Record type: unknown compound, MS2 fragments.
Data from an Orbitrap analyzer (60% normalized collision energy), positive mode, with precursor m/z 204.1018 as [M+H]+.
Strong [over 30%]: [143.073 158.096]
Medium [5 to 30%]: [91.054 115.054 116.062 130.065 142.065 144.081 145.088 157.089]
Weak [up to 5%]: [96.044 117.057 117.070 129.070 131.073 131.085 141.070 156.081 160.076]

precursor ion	C12H14NO2+
fragments	158.096 C11H12N+; 144.081 C10H10N+; 143.073 C10H9N+
diagnostic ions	130.065 = indolylmethyl (quinolinium)
formula	C12H13NO2
rdbe	7
smiles	Cc1ccc2[nH]c(C)c(CC(=O)O)c2c1
